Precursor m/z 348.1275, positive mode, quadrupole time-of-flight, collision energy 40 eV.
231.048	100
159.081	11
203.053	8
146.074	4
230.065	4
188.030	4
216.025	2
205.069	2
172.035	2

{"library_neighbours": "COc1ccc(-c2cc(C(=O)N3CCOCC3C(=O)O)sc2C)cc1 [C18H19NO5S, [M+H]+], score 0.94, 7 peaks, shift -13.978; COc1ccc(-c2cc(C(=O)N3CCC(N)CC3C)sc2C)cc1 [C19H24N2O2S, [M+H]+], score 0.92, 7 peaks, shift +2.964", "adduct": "[M+H]+", "candidate_formulas": "C19H17N5S (-0.7 ppm), C18H21NO4S (+3.2 ppm), C22H13N5 (+9.0 ppm); 71 CHNOPSFCl formulas within 10 ppm", "formula": "C18H21NO4S", "fragments": "231.048 C13H11O2S+, 230.065 C13H12NOS+, 203.053 C12H11OS+", "smiles": "COc1ccc(-c2cc(C(=O)NC3(CO)CCOC3)sc2C)cc1"}
